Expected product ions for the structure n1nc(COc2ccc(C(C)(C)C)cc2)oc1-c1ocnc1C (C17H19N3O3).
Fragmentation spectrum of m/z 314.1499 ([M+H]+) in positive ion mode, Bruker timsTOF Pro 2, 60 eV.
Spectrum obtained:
144.0809 <11> 135.0810 <7> 118.0776 <5> 117.0705 <8> 115.0547 <6> 110.0242 <100> 108.0452 <54> 107.0498 <16> 105.0705 <23> 104.0501 <7> 103.0551 <5> 91.0550 <25> 82.0296 <98> 80.0502 <9> 79.0549 <6> 77.0392 <16>
Ion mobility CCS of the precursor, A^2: 181.9
